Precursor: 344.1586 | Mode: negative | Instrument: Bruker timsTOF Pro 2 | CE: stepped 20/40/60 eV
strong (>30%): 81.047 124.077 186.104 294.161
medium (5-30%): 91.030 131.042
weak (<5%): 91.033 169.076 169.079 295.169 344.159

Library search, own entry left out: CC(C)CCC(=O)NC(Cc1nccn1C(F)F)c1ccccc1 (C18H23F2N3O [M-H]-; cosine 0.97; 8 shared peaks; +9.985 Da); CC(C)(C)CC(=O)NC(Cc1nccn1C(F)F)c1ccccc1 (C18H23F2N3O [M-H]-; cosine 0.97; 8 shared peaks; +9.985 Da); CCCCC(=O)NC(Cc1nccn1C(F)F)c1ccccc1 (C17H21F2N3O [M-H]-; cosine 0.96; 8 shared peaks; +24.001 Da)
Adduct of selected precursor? [M-H]-
Provide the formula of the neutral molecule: C19H21F2N3O
Precursor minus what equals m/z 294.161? CF2
Substructure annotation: amide; benzene ring; imidazole
Which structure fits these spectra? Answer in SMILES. O=C(CC1C=CCC1)NC(Cc1nccn1C(F)F)c1ccccc1
